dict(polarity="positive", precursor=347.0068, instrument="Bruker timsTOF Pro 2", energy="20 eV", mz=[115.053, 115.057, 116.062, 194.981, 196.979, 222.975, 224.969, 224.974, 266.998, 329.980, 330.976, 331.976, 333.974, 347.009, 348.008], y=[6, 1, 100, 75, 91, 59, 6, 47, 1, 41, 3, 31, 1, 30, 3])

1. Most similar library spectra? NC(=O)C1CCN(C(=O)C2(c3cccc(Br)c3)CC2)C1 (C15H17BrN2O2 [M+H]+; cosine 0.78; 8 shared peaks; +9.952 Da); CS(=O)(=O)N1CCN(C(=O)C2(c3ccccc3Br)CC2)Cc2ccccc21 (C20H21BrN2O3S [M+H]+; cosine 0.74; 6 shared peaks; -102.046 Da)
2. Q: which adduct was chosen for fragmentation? [M+H]+
3. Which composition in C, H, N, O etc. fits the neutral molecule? C12H15BrN2O3S
4. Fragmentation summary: 222.975 C10H8BrO+, 194.981 C9H8Br+, 116.062 C9H8+
5. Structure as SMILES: NS(=O)(=O)CCNC(=O)C1(c2ccc(Br)cc2)CC1
6. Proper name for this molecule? 1-(4-bromophenyl)-N-(2-sulfamoylethyl)cyclopropane-1-carboxamide
